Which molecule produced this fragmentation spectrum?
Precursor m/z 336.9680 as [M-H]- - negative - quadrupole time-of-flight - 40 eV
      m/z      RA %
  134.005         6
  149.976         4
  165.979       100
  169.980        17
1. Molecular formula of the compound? C14H8ClFN2OS2
2. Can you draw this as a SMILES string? O=C(Nc1ccc(F)cc1Cl)c1cnc(-c2cccs2)s1
